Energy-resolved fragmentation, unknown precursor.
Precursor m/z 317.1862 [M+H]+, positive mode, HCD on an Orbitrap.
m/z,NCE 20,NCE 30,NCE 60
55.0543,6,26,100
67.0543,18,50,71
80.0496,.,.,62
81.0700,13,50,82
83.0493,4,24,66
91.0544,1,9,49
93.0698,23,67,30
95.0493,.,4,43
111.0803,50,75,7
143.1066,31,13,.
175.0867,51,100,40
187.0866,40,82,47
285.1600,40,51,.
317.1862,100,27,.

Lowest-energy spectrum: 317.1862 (C18H25N2O3+) on top. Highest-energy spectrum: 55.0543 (C4H7+) on top.
Note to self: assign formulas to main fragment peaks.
285.1600 C17H21N2O2+; 187.0866 C11H11N2O+; 175.0867 C10H11N2O+; 143.1066 C8H15O2+; 111.0803 C7H11O+; 95.0493 C6H7O+; 93.0698 C7H9+; 91.0544 C7H7+
Molecular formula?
C18H24N2O3
Structure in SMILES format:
COCC(Nc1ccc2nc(C3CC3)oc2c1)C1CCOCC1
Name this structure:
2-cyclopropyl-N-[2-methoxy-1-(oxan-4-yl)ethyl]-1,3-benzoxazol-6-amine
